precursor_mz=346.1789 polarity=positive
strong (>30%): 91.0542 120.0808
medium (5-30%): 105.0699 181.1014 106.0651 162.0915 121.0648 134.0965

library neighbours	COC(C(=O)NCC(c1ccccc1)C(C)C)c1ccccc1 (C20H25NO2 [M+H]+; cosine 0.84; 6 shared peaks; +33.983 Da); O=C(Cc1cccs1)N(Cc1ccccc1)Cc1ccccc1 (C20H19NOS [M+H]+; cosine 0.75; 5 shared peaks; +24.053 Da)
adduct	[M+H]+
neutral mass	345.1729
candidate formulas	C16H20FN7O (+0.8 ppm), C23H23NO2 (-3.6 ppm), C19H19N7 (+4.1 ppm); 24 CHNOPSFCl formulas within 5 ppm
formula	C23H23NO2
smiles	CC(Oc1ccccc1)C(=O)N(Cc1ccccc1)Cc1ccccc1
name	N,N-dibenzyl-2-phenoxypropanamide
instrument	Orbitrap ID-X
collision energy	30% (normalized)
